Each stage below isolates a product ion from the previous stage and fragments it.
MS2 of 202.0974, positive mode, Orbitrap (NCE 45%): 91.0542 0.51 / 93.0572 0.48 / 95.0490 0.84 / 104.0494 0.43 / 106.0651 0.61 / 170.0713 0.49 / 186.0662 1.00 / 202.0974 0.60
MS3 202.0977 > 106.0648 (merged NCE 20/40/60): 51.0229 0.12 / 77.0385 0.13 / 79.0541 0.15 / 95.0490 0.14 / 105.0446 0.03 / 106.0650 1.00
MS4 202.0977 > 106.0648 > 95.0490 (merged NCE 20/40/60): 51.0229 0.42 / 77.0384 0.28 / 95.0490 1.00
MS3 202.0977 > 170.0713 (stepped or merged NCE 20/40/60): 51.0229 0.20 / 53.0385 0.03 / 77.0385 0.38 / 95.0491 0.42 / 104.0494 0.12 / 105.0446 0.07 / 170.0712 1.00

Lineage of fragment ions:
C11H12N3O+ -(CH4O)-> C10H8N3+
{"adduct": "[M]+", "formula": "C11H12N3O+", "class": "Diazines / Pyridazines and derivatives", "smiles": "c1ccc(-[n+]2ncc(N)cc2OC)cc1", "name": "amezinium"}
